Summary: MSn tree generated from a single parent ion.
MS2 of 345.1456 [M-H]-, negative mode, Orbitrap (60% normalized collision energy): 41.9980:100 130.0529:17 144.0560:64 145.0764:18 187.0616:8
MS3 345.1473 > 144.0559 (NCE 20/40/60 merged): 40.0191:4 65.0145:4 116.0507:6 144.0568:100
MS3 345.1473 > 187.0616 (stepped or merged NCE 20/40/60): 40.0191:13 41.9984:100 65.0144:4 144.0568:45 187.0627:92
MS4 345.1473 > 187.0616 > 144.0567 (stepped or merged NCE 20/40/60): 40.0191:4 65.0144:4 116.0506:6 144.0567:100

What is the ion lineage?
C19H17N6O- -(C11H11N3O)-> C8H6N3-
C19H17N6O- -(C10H10N2)-> C9H7N4O- -(CHNO)-> C8H6N3-
Q: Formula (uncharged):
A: C19H18N6O
Q: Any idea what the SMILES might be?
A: Cn1c(CCNC(=O)c2cc(-c3ccccn3)n[nH]2)nc2ccccc21
